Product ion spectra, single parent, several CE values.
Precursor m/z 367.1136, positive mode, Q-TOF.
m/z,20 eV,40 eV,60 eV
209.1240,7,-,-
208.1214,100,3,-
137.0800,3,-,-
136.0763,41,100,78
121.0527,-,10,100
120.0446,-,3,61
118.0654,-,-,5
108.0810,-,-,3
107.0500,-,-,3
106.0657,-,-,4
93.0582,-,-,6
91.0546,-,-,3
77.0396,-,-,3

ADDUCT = [M+H]+
FORMULA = C17H19FN2O4S
SMILES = c1(N(CC(=O)NCC)S(=O)(=O)c2ccc(F)cc2)ccccc1OC
